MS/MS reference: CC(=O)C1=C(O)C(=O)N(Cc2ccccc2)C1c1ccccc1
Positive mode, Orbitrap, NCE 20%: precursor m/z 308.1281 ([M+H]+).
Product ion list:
91.0538   1000 <C7H7+>
108.0803   26 <C7H10N+>
131.0489   59 <C9H7O+>
173.0596   668 <C11H9O2+>
191.0701   23
266.1180   38 <C17H16NO2+>
290.1187   132 <C19H16NO2+>
308.1284   438 <C19H18NO3+>
